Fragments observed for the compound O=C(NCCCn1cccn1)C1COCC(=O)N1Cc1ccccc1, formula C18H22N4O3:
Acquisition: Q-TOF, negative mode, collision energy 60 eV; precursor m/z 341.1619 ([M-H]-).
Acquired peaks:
77.039 <100>; 104.051 <15>; 116.051 <20>; 130.063 <11>; 132.083 <5>; 142.065 <8>
